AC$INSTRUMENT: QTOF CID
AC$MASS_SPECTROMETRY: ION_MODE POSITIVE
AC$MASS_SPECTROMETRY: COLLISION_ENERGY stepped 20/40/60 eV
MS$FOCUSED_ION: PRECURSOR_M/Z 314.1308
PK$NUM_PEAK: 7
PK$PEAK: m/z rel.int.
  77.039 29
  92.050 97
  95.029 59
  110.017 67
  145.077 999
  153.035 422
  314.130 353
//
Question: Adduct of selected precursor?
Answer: [M+H]+
Question: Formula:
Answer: C17H16FN3O2
Question: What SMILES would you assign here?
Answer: c1cccc2[nH]c(CCNC(=O)c3ccc(OC)cc3F)nc12
